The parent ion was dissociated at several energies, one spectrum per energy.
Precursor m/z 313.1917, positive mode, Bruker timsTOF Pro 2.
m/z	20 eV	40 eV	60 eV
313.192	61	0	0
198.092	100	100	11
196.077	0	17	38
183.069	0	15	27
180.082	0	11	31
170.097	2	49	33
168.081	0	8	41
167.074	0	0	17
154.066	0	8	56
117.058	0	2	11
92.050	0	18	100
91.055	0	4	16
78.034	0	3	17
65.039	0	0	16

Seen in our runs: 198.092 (C13H12NO+) tops the low-energy scan, 92.050 (C6H6N+) tops the high-energy scan.
Question: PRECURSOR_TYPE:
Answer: [M+H]+
Question: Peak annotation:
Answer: 198.092 C13H12NO+, 196.077 C13H10NO+, 183.069 C12H9NO+, 180.082 C13H10N+, 170.097 C12H12N+, 168.081 C12H10N+, 167.074 C12H9N+, 154.066 C11H8N+
Question: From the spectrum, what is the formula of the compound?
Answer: C19H24N2O2
Question: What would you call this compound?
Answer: (1R,2R)-2-[({3-[(pyridin-2-yl)methoxy]phenyl}methyl)amino]cyclohexan-1-ol
Question: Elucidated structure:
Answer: c1cccnc1COc1cccc(CNC2CCCCC2O)c1
